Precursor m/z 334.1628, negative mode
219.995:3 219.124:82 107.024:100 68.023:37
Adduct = [M+HCOO]-
Candidate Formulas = C13H27N3S2 (-0.1 ppm), C18H21F2N (+1.4 ppm), C13H19N7O (-1.8 ppm); 13 CHNOPSFCl formulas within 10 ppm
Formula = C13H19N7O
Fragments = 219.124 C11H15N4O-; 107.024 C5H3N2O-
Smiles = CN(C)C1CN(C(=O)Cc2ncc[nH]2)CC1n1ccnn1
Name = 1-[(3R,4S)-3-(dimethylamino)-4-(1H-1,2,3-triazol-1-yl)pyrrolidin-1-yl]-2-(1H-imidazol-2-yl)ethan-1-one
Instrument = Bruker timsTOF Pro 2
Collision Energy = 40 eV
Ccs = 258.6
